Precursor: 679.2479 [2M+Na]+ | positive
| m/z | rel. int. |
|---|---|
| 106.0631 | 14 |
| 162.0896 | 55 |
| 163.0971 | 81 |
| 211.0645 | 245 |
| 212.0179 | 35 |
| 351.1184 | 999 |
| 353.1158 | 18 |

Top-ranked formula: C15H24N2O2S2. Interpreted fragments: 212.0179 C7H11NNaOS2+; 162.0896 C8H13NNaO+. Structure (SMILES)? CC(C)c1nc(CS(=O)C(C)C(=O)NC2CCCC2)cs1. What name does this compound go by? N-cyclopentyl-2-{[2-(propan-2-yl)-1,3-thiazol-4-yl]methanesulfinyl}propanamide. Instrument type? Bruker timsTOF Pro 2. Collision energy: 20/40/60 eV combined. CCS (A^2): 268.9.
